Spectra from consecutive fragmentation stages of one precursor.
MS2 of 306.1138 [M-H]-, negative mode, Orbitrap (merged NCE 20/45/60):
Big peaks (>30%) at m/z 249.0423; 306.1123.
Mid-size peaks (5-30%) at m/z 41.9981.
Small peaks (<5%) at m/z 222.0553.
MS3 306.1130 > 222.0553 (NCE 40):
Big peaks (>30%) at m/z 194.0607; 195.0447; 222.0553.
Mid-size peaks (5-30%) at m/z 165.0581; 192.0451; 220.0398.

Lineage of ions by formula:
C19H16NO3- -(C5H8O)-> C14H8NO2-
Q: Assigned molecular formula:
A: C19H17NO3
Q: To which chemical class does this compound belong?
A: Phenanthraquinones
Q: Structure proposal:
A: CC(C)(C)C(=O)Nc1ccc2c(c1)C(=O)C(=O)c1ccccc1-2
